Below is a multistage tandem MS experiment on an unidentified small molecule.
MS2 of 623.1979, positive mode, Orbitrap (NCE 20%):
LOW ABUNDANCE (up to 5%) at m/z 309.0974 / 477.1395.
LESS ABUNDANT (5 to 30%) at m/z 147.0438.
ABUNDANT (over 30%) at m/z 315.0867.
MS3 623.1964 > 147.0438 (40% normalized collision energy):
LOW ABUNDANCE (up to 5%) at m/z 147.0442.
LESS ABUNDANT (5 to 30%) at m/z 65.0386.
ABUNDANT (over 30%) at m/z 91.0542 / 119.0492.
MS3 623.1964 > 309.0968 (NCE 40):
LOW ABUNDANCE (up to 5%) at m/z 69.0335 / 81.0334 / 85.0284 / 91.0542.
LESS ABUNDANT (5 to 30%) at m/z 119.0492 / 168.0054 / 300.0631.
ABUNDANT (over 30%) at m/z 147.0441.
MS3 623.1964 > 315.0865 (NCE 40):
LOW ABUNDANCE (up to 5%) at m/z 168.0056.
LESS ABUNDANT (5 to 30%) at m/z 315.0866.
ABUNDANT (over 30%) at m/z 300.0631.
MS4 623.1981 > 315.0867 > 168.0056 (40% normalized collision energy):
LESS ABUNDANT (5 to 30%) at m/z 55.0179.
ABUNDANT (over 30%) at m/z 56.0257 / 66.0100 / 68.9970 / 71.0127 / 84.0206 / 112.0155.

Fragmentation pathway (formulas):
C29H35O15+ -(C20H28O13)-> C9H7O2+
C29H35O15+ -(C14H18O8)-> C15H17O7+
C29H35O15+ -(C12H20O9)-> C17H15O6+ -(C10H11O)-> C7H4O5+
ADDUCT: [M+H]+
FORMULA: C29H34O15
CLASS: Flavonoid glycosides
SMILES: COc1ccc(-c2cc(=O)c3c(O)c(OC)c(OC4OC(CO)C(O)C(O)C4OC4OC(C)C(O)C(O)C4O)cc3o2)cc1
